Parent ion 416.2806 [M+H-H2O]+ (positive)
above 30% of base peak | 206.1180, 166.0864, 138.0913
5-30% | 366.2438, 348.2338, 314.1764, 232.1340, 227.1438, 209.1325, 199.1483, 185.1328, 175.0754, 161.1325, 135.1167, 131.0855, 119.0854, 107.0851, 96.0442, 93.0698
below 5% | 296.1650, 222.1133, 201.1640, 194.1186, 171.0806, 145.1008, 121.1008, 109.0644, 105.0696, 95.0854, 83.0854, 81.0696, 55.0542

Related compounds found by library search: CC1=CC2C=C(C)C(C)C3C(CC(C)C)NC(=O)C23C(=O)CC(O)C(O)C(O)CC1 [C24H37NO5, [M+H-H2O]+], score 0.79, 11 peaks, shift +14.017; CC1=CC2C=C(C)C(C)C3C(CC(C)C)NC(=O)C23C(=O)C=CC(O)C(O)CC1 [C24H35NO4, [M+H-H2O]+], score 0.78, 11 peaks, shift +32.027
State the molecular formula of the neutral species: C25H39NO5
Label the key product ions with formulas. 366.2438 C24H32NO2+; 348.2338 C24H30NO+; 314.1764 C19H24NO3+; 109.0644 C7H9O+; 107.0851 C8H11+; 96.0442 C5H6NO+; 81.0696 C6H9+; 55.0542 C4H7+
Proposed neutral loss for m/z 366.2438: CH6O2
How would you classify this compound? Aspochalasins
Where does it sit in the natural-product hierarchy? Alkaloids > Pseudoalkaloids > Cytochalasan alkaloids
Report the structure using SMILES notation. COC1CC(=O)C23C(=O)NC(CC(C)C)C2C(C)C(C)=CC3C=C(C)CCC(O)C1O
Identified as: Flavichalasine F
Which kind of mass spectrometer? Orbitrap ID-X
Energy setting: NCE 30
